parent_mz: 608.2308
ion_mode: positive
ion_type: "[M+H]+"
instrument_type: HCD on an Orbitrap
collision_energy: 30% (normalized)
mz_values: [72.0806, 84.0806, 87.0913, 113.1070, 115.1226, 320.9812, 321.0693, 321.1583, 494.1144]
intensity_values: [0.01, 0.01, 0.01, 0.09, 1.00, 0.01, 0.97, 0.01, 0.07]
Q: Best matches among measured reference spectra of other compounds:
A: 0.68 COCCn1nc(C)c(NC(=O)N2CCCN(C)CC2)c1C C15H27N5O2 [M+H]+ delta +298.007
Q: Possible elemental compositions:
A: C20H37Cl2F6N7O3 (-0.6 ppm), C32H32F3N5O2S (+1.1 ppm), C24H45ClF2N3O4PS2 (-1.7 ppm), C29H33N7O6S (+3.7 ppm); 318 CHNOPSFCl formulas within 5 ppm
Q: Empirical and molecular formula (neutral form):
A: C32H32F3N5O2S
Q: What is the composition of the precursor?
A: C32H33F3N5O2S+
Q: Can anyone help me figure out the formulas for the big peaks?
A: 494.1144 C26H19F3N3O2S+, 321.0693 C18H13N2O2S+, 115.1226 C6H15N2+, 113.1070 C6H13N2+
Q: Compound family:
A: Benzenoids > Benzene and substituted derivatives > Anilides
Q: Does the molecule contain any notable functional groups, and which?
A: amide; tertiary amine; benzene ring; pyridine; piperazine; thiophene; trifluoromethyl
Q: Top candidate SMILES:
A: CCN1CCN(Cc2ccc(NC(=O)c3ccc(C)c(NC(=O)c4cncc(-c5cccs5)c4)c3)cc2C(F)(F)F)CC1
Q: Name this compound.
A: ALW-II-41-27
